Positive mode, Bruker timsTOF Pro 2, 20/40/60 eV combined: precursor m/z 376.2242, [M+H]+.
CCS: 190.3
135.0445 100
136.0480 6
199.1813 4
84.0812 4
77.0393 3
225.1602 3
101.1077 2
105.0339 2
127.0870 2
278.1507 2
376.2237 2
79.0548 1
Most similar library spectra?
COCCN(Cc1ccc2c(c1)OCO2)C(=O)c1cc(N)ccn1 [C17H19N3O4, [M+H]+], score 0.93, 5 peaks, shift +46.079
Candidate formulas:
C20H29N3O4 (+3.0 ppm), C13H26FN9O3 (+7.1 ppm), C18H28F3N3O2 (+9.5 ppm); 39 CHNOPSFCl formulas within 10 ppm
Predicted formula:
C20H29N3O4
Fragment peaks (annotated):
199.1813 C11H23N2O+, 135.0445 C8H7O2+, 84.0812 C5H10N+
Are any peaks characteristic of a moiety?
135.0445 = methylenedioxybenzyl or methoxybenzoyl, 84.0812 = tetrahydropyridinium (piperidine type), 77.0393 = phenyl
What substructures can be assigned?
amide; urea; benzene ring; piperidine
Connectivity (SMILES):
C(C)C(CC)C(=O)N1CCC(NC(=O)NCc2ccc3c(c2)OCO3)CC1
